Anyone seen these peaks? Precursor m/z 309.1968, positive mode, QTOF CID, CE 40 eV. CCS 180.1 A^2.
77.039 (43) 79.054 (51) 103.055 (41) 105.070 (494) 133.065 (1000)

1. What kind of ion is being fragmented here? [M+H]+
2. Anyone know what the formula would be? C20H24N2O
3. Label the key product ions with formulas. 133.065 C9H9O+, 105.070 C8H9+, 79.054 C6H7+
4. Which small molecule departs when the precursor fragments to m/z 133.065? C11H16N2
5. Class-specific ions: 77.039 = phenyl
6. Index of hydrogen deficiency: 10
7. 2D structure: Cc1ccc(C(=O)N2CCC(Nc3ccccc3)CC2)c(C)c1
